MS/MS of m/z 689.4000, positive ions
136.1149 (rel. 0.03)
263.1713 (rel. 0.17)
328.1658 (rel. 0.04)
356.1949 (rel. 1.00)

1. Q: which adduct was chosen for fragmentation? [2M+Na]+
2. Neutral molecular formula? C18H27N3O3
3. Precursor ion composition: C36H54N6NaO6+
4. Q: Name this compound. N-{1-[1-(2-methoxyethyl)cyclobutanecarbonyl]piperidin-4-yl}-1H-pyrrole-2-carboxamide
5. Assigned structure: C(=O)(NC1CCN(C(=O)C2(CCOC)CCC2)CC1)c1ccc[nH]1
6. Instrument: Bruker timsTOF Pro 2
7. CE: 60 eV
8. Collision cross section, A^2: 247.8
